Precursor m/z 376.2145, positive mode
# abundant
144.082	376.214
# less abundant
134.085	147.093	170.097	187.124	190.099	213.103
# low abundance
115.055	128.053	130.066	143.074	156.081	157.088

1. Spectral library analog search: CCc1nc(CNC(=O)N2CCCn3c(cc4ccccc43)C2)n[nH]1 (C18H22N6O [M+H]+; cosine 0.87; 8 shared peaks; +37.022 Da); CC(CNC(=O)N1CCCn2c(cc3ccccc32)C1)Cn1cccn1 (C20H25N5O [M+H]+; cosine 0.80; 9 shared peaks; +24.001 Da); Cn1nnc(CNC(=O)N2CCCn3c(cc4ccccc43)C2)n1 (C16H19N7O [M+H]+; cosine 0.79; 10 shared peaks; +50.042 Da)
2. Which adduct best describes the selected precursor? [M+H]+
3. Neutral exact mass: 375.2059
4. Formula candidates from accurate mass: C22H25N5O (+3.5 ppm), C19H35ClNO2P (-5.8 ppm), C11H27F2N7O5 (+8.1 ppm); 44 CHNOPSFCl formulas within 10 ppm
5. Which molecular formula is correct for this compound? C22H25N5O
6. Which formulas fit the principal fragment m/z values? 213.103 C13H13N2O+; 190.099 C10H12N3O+; 187.124 C12H15N2+; 170.097 C12H12N+; 144.082 C10H10N+
7. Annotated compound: N-[2-(2-cyclopropylpyrimidin-5-yl)ethyl]-1H,2H,3H,4H,5H-[1,4]diazepino[1,2-a]indole-2-carboxamide
8. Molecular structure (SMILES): O=C(NCCc1cnc(C2CC2)nc1)N1CCCn2c(cc3ccccc32)C1
9. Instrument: Bruker timsTOF Pro 2
10. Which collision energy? stepped 20/40/60 eV
